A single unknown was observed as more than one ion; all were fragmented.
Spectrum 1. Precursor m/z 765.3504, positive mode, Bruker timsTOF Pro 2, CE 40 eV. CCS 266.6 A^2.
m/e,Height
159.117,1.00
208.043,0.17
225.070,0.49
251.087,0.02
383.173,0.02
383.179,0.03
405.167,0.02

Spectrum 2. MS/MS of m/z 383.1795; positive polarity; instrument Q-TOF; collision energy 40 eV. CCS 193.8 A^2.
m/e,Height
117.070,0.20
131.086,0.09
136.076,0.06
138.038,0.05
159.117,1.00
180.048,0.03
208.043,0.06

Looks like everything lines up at 382.1716 from 765.3504 as [2M+H]+; 382.1722 from 383.1795 as [M+H]+ neutral.
Formula: C22H26N2O2S
Fragments: from the [2M+H]+ precursor, 383.179 C22H27N2O2S+; 225.070 C10H13N2O2S+; 208.043 C10H10NO2S+; 159.117 C12H15+
Smiles: CC(=O)Nc1ccc(SCC(=O)NC(C)c2ccc3c(c2)CCCC3)cc1
Name: 2-[(4-acetamidophenyl)sulfanyl]-N-[1-(5,6,7,8-tetrahydronaphthalen-2-yl)ethyl]acetamide
